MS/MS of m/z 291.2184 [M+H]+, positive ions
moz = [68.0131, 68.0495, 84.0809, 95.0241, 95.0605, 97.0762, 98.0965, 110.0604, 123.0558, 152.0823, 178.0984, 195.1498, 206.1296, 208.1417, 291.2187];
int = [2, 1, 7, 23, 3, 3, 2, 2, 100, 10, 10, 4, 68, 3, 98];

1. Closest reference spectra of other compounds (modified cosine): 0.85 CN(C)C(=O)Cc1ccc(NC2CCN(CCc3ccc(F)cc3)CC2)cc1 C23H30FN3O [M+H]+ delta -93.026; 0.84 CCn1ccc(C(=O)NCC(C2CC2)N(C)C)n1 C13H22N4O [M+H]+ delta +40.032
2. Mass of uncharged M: 290.2107
3. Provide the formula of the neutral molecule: C16H26N4O
4. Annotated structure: CCn1ccnc1C(=O)N1CCCC(N2CCCCC2)C1
5. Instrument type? Bruker timsTOF Pro 2
6. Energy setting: stepped 20/40/60 eV
7. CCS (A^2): 165.6
